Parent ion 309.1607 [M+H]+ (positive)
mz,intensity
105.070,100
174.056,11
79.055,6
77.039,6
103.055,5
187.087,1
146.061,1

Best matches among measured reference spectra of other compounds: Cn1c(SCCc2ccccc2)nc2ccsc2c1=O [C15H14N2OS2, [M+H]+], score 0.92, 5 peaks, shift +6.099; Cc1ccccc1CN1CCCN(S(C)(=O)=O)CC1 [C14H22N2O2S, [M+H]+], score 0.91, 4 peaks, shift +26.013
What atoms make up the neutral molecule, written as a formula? C19H20N2O2
What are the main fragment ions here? 174.056 C10H8NO2+, 105.070 C8H9+, 103.055 C8H7+, 79.055 C6H7+, 77.039 C6H5+
Can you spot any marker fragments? 77.039 = phenyl
Report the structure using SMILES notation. Cc1ccc(CN(C)C(=O)c2ccc3c(c2)CCC(=O)N3)cc1
Instrument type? Bruker timsTOF Pro 2
Which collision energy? 40 eV
Collision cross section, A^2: 178.8
